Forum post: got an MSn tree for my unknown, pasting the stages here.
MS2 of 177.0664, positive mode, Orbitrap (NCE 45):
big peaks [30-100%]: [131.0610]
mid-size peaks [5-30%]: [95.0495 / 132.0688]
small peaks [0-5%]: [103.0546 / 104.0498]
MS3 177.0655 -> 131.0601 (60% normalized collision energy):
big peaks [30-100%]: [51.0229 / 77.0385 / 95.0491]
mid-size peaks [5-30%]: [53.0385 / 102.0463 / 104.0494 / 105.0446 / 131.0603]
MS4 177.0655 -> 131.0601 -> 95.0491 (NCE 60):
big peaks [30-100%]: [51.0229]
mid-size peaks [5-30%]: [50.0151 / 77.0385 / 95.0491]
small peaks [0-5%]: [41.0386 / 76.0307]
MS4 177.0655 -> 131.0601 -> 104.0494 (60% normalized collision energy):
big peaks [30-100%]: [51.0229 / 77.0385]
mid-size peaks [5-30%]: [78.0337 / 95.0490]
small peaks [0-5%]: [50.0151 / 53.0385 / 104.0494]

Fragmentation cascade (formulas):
C9H9N2O2+ -(CH2O2)-> C8H7N2+ -(CHN)-> C7H6N+
Question: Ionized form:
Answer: [M+H]+
Question: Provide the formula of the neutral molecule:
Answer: C9H8N2O2
Question: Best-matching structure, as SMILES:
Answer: O=C(O)Cc1ccc2cn[nH]c2c1
Question: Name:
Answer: 2-(1H-indazol-6-yl)acetic acid
